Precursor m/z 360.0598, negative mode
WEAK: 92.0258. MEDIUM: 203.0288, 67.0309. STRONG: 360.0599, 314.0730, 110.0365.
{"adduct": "[M-H]-", "candidate_formulas": "C15H15N5O2S2 (+1.0 ppm), C11H18ClF2N3O4S (-1.1 ppm), C10H19NO11S (-2.2 ppm), C15H7F4N7 (-7.8 ppm); 126 CHNOPSFCl formulas within 10 ppm", "formula": "C15H15N5O2S2", "fragments": "314.0730 C14H12N5O2S-, 203.0288 C10H7N2OS-, 110.0365 C4H4N3O-, 67.0309 C3H3N2-", "smiles": "C(Cc1nc2sc3c(c2c(=O)[nH]1)CCSC3)n1cc(C(N)=O)cn1", "instrument": "Bruker timsTOF Pro 2", "collision_energy": "stepped 20/40/60 eV", "ccs": "181.7"}
